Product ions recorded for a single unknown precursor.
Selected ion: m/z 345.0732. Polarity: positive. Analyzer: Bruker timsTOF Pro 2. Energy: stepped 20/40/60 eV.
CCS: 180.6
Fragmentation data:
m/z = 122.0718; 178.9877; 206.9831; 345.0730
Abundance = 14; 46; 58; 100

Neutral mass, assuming [M+H]+: 345.0732 - 1.0073 = 344.0659 Da.
Accurate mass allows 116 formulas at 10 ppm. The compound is C14H12ClF3N4O (+2.2 ppm, 9 rings plus double bonds).
Reading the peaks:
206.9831 C8H3ClF3O+, loss of C6H10N4
178.9877 C7H3ClF3+, loss of C7H10N4O
122.0718 C6H8N3+, loss of C8H5ClF3NO
Assigned: 3-chloro-N-[(4-cyclopropyl-4H-1,2,4-triazol-3-yl)methyl]-5-(trifluoromethyl)benzamide / C14H12ClF3N4O / O=C(NCc1nncn1C1CC1)c1cc(Cl)cc(C(F)(F)F)c1
